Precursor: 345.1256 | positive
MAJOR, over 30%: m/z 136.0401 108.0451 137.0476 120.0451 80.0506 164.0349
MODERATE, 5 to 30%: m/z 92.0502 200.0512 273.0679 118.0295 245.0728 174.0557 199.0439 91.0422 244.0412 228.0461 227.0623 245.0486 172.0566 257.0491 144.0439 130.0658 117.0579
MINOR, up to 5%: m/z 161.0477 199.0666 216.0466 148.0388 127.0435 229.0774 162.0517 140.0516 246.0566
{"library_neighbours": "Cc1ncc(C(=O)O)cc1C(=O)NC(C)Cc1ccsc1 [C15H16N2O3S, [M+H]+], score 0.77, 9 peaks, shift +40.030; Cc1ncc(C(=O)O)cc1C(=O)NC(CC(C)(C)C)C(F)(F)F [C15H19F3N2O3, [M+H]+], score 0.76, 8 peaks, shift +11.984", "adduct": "[M+H]+", "formula": "C18H17FN2O4", "rdbe": "11", "smiles": "C1CC1COc1ccc(F)cc1NC(=O)c1cc(C(=O)O)cnc1C", "instrument": "Bruker timsTOF Pro 2", "collision_energy": "60 eV", "ccs": "182.9"}
